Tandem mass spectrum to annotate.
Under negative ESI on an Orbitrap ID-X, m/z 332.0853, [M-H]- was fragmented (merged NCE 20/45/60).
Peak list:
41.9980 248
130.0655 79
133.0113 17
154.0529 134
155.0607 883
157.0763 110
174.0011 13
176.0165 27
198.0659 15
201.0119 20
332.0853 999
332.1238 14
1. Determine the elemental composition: C19H15N3OS
2. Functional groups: amide; benzene ring; indole; thiophene
3. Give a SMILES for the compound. Cc1[nH]c2ccccc2c1C=NNC(=O)c1csc2ccccc12
